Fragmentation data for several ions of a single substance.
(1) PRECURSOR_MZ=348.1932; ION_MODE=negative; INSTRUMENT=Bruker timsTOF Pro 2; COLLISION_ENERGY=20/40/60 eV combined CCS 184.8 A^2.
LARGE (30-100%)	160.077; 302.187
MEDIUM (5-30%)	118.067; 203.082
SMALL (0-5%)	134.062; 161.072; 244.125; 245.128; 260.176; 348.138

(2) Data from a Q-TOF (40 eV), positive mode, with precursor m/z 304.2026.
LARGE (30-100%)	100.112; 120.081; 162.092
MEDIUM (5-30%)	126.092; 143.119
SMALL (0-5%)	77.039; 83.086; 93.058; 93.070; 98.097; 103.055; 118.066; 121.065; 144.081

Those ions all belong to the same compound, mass 303.1950 from 348.1932 as [M+HCOO]-, 303.1953 from 304.2026 as [M+H]+.
FORMULA	C17H25N3O2
FRAGMENTS	from the [M+HCOO]- precursor, 302.187 C17H24N3O2-, 203.082 C11H11N2O2-, 161.072 C9H9N2O-, 160.077 C10H10NO-, 118.067 C8H8N-
SMILES	CC(=O)Nc1cccc(C(C)NC(=O)N2CCCCCC2)c1
